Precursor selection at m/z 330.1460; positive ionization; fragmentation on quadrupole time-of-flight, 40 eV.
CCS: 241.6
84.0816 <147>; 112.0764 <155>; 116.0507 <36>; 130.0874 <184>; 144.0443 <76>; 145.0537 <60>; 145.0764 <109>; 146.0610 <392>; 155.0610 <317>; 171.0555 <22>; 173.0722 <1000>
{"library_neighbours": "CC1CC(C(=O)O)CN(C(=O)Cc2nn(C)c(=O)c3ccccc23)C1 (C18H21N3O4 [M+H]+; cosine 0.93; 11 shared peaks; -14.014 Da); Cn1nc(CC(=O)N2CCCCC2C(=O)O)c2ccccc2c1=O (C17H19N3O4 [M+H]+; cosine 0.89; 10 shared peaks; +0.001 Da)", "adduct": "[M+H]+", "candidate_formulas": "C17H19N3O4 (+3.5 ppm), C13H25ClFNO5 (-5.5 ppm), C12H19F4N3O3 (+7.5 ppm), C8H18F3N9S (+8.9 ppm), C14H21ClFN5O (-9.5 ppm); 46 CHNOPSFCl formulas within 10 ppm", "formula": "C17H19N3O4", "precursor_ion": "C17H20N3O4+", "rdbe": "10", "groups": "carboxylic acid; amide; benzene ring; pyrrolidine", "smiles": "Cn1nc(CC(=O)N2CCC(C)(C(=O)O)C2)c2ccccc2c1=O"}
